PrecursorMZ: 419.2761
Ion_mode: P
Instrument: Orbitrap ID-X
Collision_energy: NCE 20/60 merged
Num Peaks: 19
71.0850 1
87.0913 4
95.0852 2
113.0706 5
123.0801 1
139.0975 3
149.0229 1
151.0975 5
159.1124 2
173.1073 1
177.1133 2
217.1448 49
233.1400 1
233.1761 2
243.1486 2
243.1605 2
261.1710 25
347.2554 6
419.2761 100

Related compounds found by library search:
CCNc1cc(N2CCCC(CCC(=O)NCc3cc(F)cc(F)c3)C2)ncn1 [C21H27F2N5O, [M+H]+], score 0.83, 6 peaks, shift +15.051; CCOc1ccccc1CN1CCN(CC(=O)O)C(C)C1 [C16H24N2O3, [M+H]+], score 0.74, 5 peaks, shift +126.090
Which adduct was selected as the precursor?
[M+H]+
Theoretical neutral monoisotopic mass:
418.2692
Elemental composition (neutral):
C21H34N6O3
What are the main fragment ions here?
347.2554 C18H31N6O+, 261.1710 C14H21N4O+, 217.1448 C12H17N4+, 151.0975 C7H11N4+, 139.0975 C6H11N4+, 113.0706 C5H9N2O+, 87.0913 C4H11N2+
Identify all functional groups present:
amide, carbamate, piperidine, piperazine, pyrimidine
Connectivity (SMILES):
N1(C(=O)CCC2CCCN(c3cc(NCC)ncn3)C2)CCN(C(=O)OCC)CC1
